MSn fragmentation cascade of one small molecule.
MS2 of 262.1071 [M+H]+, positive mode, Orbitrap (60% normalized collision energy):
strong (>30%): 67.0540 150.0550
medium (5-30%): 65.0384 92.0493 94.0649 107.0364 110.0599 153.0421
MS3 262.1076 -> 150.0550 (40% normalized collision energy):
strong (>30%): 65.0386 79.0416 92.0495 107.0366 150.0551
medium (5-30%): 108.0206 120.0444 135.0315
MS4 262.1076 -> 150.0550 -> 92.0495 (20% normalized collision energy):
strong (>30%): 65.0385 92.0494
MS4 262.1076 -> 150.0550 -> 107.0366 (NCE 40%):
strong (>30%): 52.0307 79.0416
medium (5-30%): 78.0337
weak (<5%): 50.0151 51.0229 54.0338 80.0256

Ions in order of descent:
C14H16NO4+ -(C6H8O2)-> C8H8NO2+ -(C2H2O2)-> C6H6N+
C14H16NO4+ -(C6H8O2)-> C8H8NO2+ -(C2H3O)-> C6H5NO+
Q: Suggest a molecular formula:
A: C14H15NO4
Q: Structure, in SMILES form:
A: COc1cc(NC(=O)C2CC=CC2)ccc1C(=O)O
Q: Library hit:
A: 4-(cyclopent-3-ene-1-amido)-2-methoxybenzoic acid
